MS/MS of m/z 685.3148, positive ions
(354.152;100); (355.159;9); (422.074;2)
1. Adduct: [2M+Na]+
2. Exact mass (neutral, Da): 331.1644
3. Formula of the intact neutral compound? C16H21N5O3
4. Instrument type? Bruker timsTOF Pro 2
5. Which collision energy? 40 eV
6. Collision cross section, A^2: 248.2
